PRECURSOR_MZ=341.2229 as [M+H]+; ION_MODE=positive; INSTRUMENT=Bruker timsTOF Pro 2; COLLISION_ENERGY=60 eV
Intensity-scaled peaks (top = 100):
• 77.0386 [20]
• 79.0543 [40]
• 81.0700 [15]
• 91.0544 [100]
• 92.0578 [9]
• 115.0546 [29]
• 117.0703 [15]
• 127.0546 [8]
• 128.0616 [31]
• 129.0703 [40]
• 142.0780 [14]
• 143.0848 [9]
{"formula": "C21H28N2O2", "smiles": "O=C(NC1CCOC12CCCC2)N1CC2CC(c3ccccc3)C2C1"}
